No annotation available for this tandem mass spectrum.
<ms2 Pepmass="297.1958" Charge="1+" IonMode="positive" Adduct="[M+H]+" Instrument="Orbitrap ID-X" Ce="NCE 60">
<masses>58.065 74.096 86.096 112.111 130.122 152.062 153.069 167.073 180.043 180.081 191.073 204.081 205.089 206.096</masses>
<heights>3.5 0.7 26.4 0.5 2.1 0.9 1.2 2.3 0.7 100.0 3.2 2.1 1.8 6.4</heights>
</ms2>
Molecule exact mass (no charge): 296.1889. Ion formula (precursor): C19H25N2O+. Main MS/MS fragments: 206.096 C15H12N+, 191.073 C14H9N+, 180.081 C13H10N+, 86.096 C5H12N+, 58.065 C3H8N+. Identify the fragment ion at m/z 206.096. C15H12N+. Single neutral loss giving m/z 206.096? C4H13NO. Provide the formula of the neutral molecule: C19H24N2O. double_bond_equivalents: 9. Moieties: alcohol; tertiary amine; benzene ring; indole. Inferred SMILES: CCN(CC)CC(O)Cn1c2ccccc2c2ccccc21.
